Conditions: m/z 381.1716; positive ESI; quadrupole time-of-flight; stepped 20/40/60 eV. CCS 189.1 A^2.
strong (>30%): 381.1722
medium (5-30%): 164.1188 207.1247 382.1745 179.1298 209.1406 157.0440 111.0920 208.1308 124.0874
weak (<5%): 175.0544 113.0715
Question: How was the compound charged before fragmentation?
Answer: [M+H]+
Question: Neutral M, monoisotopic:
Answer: 380.1631
Question: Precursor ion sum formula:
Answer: C16H25N6O3S+
Question: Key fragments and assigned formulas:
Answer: 209.1406 C10H17N4O+, 207.1247 C10H15N4O+, 179.1298 C9H15N4+, 164.1188 C9H14N3+, 157.0440 C6H9N2OS+, 124.0874 C6H10N3+, 113.0715 C5H9N2O+, 111.0920 C6H11N2+
Question: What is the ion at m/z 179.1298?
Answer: C9H15N4+
Question: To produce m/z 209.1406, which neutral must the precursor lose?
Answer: C6H8N2O2S
Question: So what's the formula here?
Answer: C16H24N6O3S
Question: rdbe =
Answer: 8
Question: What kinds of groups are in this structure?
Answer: lactam, sulfonamide, imidazole, pyrazole
Question: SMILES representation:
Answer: C1CC(NS(=O)(=O)c2c[nH]c(C(C)C)n2)C(=O)N(c2cc(C)nn2C)C1
